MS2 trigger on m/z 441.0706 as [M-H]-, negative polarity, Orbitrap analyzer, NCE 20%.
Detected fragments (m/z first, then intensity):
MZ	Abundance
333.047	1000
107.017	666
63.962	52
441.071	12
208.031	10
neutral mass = 442.0788
precursor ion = C19H22ClN2O4S2-
fragments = 333.047 C16H14ClN2O2S-, 107.017 C3H7O2S-, 63.962 O2S-
formula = C19H23ClN2O4S2
rdbe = 9
groups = aniline nitrogen; sulfonamide; benzene ring; aryl chloride
smiles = CCCS(=O)(=O)N1CCCc2cc(NS(=O)(=O)Cc3ccccc3Cl)ccc21
